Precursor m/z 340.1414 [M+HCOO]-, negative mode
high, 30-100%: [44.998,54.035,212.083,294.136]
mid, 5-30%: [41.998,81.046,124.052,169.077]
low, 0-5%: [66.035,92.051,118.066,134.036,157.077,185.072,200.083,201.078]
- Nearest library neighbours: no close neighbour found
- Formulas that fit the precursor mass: C8H18F5N5O (+0.2 ppm), C16H17N5O (-0.4 ppm), C8H19ClFN9 (-1.4 ppm); 11 CHNOPSFCl formulas within 5 ppm
- Formula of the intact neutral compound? C16H17N5O
- Which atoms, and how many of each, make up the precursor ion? C17H18N5O3-
- Identify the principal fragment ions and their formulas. 294.136 C16H16N5O-; 212.083 C12H10N3O-; 54.035 C3H4N-
- Ring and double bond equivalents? 11
- Resolved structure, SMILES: Cn1nccc1C(=O)NCCc1cnn(-c2ccccc2)c1
- Instrument: Orbitrap ID-X, MSn scans merged into one pseudo-MS2
- CE: NCE 15/20/40/60 merged
